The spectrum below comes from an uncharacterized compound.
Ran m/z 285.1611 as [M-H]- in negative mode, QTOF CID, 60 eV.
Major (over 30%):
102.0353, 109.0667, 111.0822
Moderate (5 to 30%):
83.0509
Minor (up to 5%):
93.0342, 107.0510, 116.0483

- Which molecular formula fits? C17H22N2O2
- Top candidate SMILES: C(COC1CCCCC1C)NC(=O)c1ccc(C#N)cc1
